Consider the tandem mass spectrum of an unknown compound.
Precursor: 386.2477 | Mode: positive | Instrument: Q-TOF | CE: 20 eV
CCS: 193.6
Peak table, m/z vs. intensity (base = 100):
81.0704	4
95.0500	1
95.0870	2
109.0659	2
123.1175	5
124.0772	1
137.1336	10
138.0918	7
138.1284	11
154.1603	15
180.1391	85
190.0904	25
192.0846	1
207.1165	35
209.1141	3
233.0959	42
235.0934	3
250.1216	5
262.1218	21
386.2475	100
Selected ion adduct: [M+H]+. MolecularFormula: C19H35N3O3S. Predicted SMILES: CCS(=O)(=O)N1CCC(CNC(=O)N2CC3(CCCC3)C2C(C)C)CC1.
